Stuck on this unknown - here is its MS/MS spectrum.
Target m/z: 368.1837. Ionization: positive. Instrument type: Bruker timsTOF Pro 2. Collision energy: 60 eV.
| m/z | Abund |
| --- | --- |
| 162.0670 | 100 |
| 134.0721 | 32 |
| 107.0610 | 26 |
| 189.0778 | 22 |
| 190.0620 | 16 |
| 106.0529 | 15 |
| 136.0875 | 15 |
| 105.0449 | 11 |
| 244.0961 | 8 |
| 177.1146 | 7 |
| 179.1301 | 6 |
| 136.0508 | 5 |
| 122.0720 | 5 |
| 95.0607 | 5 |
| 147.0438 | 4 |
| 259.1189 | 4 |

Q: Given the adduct [M+H]+, what is the neutral mass? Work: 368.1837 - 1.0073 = 367.1764 Da.
Mass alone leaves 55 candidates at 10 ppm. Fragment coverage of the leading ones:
C15H22FN7O3 -1.1 ppm, 100%
C18H21N7O2 +2.0 ppm, 100%
C16H26N5O3P -2.5 ppm, 100%
C17H26ClN5O2 -2.9 ppm, 99%
C17H25N3O6 +5.7 ppm, 97%
Rather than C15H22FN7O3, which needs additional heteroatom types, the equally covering C18H21N7O2 is selected (+2.0 ppm, RDBE 12).
Consistent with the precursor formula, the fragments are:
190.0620 C9H8N3O2+, loss of C9H14N4
189.0778 C9H9N4O+, loss of C9H13N3O
162.0670 C8H8N3O+, loss of C10H14N4O
136.0875 C7H10N3+, loss of C11H12N4O2
134.0721 C7H8N3+, loss of C11H14N4O2
107.0610 C6H7N2+, loss of C12H15N5O2
106.0529 C6H6N2+, loss of C12H16N5O2
Explained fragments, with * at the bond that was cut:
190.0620 *C(=O)c1cc(C)nc2c1c(=O)[nH]n2C
189.0778 *C(=O)N1CCN(c2ccnc(*)n2)CC1
162.0670 *c1cc(C)nc2c1c(=O)[nH]n2C
The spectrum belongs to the C18H21N7O2 compound Cc1cc(C(=O)N2CCN(c3ccnc(C)n3)CC2)c2c(=O)[nH]n(C)c2n1.
